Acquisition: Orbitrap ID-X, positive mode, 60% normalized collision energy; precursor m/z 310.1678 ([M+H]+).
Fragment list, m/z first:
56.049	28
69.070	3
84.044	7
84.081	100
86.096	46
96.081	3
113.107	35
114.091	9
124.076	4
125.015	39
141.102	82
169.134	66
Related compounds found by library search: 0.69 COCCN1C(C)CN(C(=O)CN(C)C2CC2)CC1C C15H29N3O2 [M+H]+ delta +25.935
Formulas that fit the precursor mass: C16H24ClN3O (-0.9 ppm), C11H21F2N5O3 (-2.3 ppm), C14H28FNOS2 (+2.9 ppm), C12H25FN3O3P (-4.0 ppm), C13H25ClFN3O2 (-4.6 ppm); 9 CHNOPSFCl formulas within 5 ppm
Top-ranked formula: C16H24ClN3O
Assign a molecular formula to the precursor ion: C16H25ClN3O+
What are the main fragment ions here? 169.134 C9H17N2O+, 141.102 C7H13N2O+, 125.015 C7H6Cl+, 114.091 C6H12NO+, 113.107 C6H13N2+, 86.096 C5H12N+, 84.081 C5H10N+, 56.049 C3H6N+
Give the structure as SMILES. NC(CCNCc1ccc(Cl)cc1)C(=O)N1CCCCC1
